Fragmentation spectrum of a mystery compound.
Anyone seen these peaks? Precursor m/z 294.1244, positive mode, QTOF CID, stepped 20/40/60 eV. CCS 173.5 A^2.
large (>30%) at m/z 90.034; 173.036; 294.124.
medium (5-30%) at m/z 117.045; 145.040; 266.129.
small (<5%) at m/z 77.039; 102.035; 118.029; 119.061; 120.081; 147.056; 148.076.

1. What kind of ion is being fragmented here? [M+H]+
2. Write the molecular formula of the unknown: C17H15N3O2
3. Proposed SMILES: c1cc(C(=O)Nc2ccc(CC)cc2)cc(-c2ncon2)c1
